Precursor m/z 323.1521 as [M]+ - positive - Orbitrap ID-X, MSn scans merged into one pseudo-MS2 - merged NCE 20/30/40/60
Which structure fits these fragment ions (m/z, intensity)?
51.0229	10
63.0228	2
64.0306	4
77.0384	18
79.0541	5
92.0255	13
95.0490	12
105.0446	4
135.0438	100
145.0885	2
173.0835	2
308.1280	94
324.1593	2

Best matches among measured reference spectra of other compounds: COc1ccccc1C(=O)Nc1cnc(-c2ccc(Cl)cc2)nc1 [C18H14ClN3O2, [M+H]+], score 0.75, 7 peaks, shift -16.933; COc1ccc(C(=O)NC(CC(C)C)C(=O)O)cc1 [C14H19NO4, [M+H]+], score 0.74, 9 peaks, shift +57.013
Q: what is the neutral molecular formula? C20H21NO3
Note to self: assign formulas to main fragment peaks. 308.1280 C19H18NO3+, 135.0438 C8H7O2+, 95.0490 C6H7O+, 92.0255 C6H4O+, 77.0384 C6H5+
